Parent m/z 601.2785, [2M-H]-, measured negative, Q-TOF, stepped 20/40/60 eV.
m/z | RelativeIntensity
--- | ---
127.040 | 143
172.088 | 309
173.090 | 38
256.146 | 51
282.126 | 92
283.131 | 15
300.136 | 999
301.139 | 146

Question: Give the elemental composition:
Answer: C16H19N3O3
Question: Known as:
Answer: 2,2-dimethyl-3-({3-[(1H-pyrazol-1-yl)methyl]phenyl}carbamoyl)propanoic acid
Question: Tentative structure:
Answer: CC(C)(CC(=O)Nc1cccc(Cn2cccn2)c1)C(=O)O
